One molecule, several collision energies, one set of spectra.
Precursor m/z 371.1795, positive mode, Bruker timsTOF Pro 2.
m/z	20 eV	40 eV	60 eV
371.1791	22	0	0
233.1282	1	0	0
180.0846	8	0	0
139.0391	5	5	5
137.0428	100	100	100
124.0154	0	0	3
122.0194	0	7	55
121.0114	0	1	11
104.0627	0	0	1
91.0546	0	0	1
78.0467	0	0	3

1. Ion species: [M+H]+
2. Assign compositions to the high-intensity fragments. 137.0428 C8H9S+; 122.0194 C7H6S+; 121.0114 C7H5S+
3. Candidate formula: C21H26N2O2S
4. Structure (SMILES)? COc1ccc2c(c1)CCCN2C(=O)CN(C)Cc1ccc(SC)cc1
